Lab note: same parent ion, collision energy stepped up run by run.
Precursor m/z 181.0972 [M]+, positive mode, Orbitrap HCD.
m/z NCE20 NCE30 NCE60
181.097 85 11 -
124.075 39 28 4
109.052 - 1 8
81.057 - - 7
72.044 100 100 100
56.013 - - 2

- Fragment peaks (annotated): 72.044 C3H6NO+
- Based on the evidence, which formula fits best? C9H13N2O2+
- Class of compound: Pyridines and derivatives / Methylpyridines
- Structure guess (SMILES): CN(C)C(=O)Oc1ccc[n+](C)c1
- What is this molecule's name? pyridostigmine
